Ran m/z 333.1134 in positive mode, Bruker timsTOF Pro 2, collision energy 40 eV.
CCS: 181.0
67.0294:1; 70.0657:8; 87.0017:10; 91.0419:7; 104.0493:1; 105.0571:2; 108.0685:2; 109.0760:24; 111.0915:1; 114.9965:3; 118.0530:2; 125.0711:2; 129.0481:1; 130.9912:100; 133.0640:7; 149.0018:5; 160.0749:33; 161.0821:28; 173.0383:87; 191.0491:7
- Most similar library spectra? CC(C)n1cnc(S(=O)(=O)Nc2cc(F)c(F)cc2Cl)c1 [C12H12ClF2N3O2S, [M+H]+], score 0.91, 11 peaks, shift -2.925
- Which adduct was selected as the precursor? [M+H]+
- Formula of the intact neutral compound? C14H16N6O2S
- For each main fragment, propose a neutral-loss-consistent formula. 161.0821 C8H9N4+, 130.9912 C3H3N2O2S+, 109.0760 C6H9N2+
- What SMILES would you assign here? CC(C)n1cnc(S(=O)(=O)Nc2ncn(-c3ccccc3)n2)c1
